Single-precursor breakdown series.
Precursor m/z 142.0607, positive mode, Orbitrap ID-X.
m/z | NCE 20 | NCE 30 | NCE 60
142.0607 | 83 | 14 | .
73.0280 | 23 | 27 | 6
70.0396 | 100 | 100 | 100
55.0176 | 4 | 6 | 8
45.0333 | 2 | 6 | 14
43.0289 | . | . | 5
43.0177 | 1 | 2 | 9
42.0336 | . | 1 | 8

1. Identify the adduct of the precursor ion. [M+H]+
2. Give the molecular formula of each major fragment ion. 73.0280 C3H5O2+; 70.0396 C2H4N3+; 45.0333 C2H5O+
3. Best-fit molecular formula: C5H7N3O2
4. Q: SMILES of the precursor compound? O=C(O)CCn1ccnn1
